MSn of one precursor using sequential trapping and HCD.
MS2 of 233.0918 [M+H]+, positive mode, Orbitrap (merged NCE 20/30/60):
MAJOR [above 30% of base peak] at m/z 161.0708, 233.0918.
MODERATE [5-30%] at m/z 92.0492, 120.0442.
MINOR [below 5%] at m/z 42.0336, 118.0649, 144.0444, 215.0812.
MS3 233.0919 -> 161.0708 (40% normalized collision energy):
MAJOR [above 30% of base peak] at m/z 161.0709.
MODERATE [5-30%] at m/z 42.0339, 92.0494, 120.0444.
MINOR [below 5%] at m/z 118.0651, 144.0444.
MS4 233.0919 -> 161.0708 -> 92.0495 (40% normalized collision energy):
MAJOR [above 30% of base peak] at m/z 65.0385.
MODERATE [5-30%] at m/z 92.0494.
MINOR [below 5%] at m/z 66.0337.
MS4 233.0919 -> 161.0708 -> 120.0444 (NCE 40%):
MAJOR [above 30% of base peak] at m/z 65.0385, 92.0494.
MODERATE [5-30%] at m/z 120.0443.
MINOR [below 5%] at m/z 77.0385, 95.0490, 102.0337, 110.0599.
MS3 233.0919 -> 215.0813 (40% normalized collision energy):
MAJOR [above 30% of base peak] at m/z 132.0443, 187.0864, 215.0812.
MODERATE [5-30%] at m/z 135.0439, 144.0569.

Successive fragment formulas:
C12H13N2O3+ -(C3H4O2)-> C9H9N2O+ -(C2H3N)-> C7H6NO+
C12H13N2O3+ -(H2O)-> C12H11N2O2+
Q: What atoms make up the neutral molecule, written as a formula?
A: C12H12N2O3
Q: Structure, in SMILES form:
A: Cc1nc2ccccc2c(=O)n1C(C)C(=O)O
